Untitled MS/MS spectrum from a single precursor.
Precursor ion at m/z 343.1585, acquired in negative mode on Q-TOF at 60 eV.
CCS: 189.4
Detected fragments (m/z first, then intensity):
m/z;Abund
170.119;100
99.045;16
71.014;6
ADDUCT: [M-H]-
NEUTRAL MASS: 344.1660
PRECURSOR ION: C15H21F2N4O3-
FRAGMENTS: 170.119 C9H16NO2-, 99.045 C5H7O2-, 71.014 C3H3O2-
FORMULA: C15H22F2N4O3
SMILES: CC(NC(=O)Nc1cnn(C)c1C(F)F)C1CC(C(=O)O)C1(C)C
